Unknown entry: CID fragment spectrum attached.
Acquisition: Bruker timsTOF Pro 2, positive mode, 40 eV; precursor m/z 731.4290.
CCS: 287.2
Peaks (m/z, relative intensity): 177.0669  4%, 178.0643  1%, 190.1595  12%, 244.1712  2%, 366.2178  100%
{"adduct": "[2M+H]+", "formula": "C22H27N3O2", "groups": "amide; benzene ring; pyridine; piperidine", "smiles": "CCc1ccc(C2CCCN(C(=O)CCNC(=O)c3ccncc3)C2)cc1"}
